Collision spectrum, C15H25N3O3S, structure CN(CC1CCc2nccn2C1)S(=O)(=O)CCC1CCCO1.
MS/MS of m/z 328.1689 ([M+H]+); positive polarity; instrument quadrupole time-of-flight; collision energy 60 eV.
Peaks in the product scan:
81.0451; 10 = C4H5N2+
82.0529; 20 = C4H6N2+
84.0812; 2 = C5H10N+
94.0532; 2 = C5H6N2+
95.0612; 16 = C5H7N2+
106.0533; 3 = C6H6N2+
107.0610; 12 = C6H7N2+
119.0610; 4 = C7H7N2+
121.0769; 100 = C7H9N2+
133.0766; 2 = C8H9N2+
135.0928; 5 = C8H11N2+
136.0944; 4
150.1035; 4 = C8H12N3+
CCS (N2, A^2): 177.7
